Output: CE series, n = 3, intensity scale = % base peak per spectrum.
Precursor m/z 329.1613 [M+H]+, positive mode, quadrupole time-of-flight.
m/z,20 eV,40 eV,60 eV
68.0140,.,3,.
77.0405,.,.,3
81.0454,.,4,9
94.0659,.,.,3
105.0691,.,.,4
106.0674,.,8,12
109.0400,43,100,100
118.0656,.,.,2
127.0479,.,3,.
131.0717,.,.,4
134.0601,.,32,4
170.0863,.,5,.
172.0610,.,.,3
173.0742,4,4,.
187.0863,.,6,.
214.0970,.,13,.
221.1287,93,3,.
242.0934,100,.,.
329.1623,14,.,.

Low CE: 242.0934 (C13H12N3O2+) most intense. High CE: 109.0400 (C5H5N2O+) most intense.
FRAGMENTS: 242.0934 C13H12N3O2+; 221.1287 C12H17N2O2+; 214.0970 C12H12N3O+; 134.0601 C8H8NO+; 109.0400 C5H5N2O+; 106.0674 C7H8N+
FORMULA: C17H20N4O3
SMILES: C(=O)(c1cc(NC(=O)c2nc[nH]c2C)ccc1C)N1CCOCC1
